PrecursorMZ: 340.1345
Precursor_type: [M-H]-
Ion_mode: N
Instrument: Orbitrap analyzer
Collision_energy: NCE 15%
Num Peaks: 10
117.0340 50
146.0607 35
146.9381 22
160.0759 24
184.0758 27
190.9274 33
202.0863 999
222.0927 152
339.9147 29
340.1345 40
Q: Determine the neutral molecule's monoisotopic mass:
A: 341.1427
Q: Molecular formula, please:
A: C20H20FNO3
Q: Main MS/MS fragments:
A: 202.0863 C12H12NO2-; 146.0607 C9H8NO-; 117.0340 C8H5O-
Q: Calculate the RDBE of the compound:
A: 11
Q: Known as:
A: N-[2-(1-benzofuran-2-yl)-2-hydroxypropyl]-3-(2-fluorophenyl)propanamide
Q: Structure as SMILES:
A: CC(O)(CNC(=O)CCc1ccccc1F)c1cc2ccccc2o1
